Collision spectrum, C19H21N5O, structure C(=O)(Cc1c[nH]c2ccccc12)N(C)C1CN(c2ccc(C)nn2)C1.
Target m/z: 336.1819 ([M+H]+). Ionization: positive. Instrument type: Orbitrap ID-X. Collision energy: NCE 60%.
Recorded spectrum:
strong (>30%): 148.086 [C8H10N3+] 130.065 [C9H8N+]
medium (5-30%): 222.103 [C14H12N3+] 122.071 [C6H8N3+] 121.076 [C7H9N2+] 107.060 [C6H7N2+] 95.060 [C5H7N2+] 93.044 [C5H5N2+] 80.049 [C5H6N+] 44.049 [C2H6N+]
weak (<5%): 136.087 [C7H10N3+] 70.065 [C4H8N+]
